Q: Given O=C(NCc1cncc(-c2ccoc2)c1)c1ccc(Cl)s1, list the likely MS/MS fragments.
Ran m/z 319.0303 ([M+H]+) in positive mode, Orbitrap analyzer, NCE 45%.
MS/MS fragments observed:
103.054; 5% / 130.065; 15% (C9H8N+) / 144.951; 100% (C5H2ClOS+) / 158.060; 97% (C10H8NO+) / 173.071; 9% (C10H9N2O+) / 174.079; 4% (C10H10N2O+) / 176.071; 6% / 180.984; 5% / 201.066; 8% (C11H9N2O2+) / 301.019; 12% (C15H10ClN2OS+) / 319.030; 48% (C15H12ClN2O2S+)
